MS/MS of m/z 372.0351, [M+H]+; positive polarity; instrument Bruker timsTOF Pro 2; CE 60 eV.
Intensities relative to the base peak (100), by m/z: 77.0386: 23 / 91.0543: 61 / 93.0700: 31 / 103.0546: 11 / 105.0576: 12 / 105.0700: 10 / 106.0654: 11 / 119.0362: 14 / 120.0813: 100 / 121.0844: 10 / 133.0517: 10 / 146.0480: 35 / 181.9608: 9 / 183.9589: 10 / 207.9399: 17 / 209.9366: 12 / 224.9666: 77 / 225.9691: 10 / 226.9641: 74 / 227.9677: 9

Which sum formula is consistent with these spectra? C17H14BrN3O2. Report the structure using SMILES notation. Cc1ccccc1NC(=O)Cn1cnc2ccc(Br)cc2c1=O.
